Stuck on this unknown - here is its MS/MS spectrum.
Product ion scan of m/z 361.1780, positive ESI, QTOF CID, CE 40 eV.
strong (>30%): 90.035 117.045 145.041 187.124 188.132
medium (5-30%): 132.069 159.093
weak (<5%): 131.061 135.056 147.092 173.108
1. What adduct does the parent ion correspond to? [M+H]+
2. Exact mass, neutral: 360.1699
3. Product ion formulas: 188.132 C12H16N2+; 187.124 C12H15N2+; 159.093 C10H11N2+; 132.069 C8H8N2+; 90.035 C6H4N+
4. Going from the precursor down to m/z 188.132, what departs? C8H5N4O
5. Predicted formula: C20H20N6O
6. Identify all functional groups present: amide; aniline nitrogen; benzene ring; piperidine
7. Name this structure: 1-(3-{5H,6H,6aH,7H,8H,9H,10H-pyrido[1,2-a]quinoxaline-5-carbonyl}phenyl)-1H-1,2,3,4-tetrazole
8. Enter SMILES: O=C(c1cccc(-n2cnnn2)c1)N1CC2CCCCN2c2ccccc21
